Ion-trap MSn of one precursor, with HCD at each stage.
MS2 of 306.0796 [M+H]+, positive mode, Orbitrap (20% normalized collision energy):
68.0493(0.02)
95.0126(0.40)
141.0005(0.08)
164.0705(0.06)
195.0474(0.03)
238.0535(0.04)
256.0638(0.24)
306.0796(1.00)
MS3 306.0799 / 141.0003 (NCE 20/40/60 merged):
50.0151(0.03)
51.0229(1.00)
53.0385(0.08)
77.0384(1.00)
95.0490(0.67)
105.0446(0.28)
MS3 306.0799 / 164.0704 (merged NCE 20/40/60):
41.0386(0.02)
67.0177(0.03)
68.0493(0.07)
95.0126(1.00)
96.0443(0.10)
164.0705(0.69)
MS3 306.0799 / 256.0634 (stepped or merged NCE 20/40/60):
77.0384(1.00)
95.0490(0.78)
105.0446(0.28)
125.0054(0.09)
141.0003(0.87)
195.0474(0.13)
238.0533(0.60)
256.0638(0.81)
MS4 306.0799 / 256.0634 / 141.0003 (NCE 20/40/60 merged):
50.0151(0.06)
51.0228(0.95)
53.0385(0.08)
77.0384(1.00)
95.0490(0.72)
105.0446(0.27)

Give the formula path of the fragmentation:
C15H16NO4S+, minus C9H11NO2 gives C6H5O2S+
C15H16NO4S+, minus C6H6O2S gives C9H10NO2+
C15H16NO4S+, minus C4H2 gives C11H14NO4S+, minus C5H9NO2 gives C6H5O2S+
- Provide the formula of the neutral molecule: C15H15NO4S
- SMILES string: C1(S(=O)(=O)c2ccccc2)CCN(C(=O)c2ccco2)C1
